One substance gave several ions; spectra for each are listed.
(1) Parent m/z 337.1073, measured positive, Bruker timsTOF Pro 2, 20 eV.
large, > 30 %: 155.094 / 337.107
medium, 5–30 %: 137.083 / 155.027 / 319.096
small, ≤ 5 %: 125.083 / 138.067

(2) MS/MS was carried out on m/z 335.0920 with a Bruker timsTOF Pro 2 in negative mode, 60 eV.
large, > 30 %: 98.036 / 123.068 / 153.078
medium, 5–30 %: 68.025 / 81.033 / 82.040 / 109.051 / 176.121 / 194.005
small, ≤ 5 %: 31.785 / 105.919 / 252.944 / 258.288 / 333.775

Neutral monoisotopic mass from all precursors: 336.1000 from 337.1073 as [M+H]+; 336.0993 from 335.0920 as [M-H]-.
- Which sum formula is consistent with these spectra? C15H17ClN4O3
- What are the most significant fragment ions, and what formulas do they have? from the [M-H]- precursor, 153.078 C6H9N4O-, 123.068 C5H7N4-, 109.051 C4H5N4-, 98.036 C3H4N3O-, 82.040 C3H4N3-
- Putative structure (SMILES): O(C)c1cc(CC(=O)NC2CCOC2c2ncn[nH]2)ccc1Cl
- Name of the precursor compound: 2-(4-chloro-3-methoxyphenyl)-N-[(2R,3S)-2-(1H-1,2,4-triazol-5-yl)oxolan-3-yl]acetamide
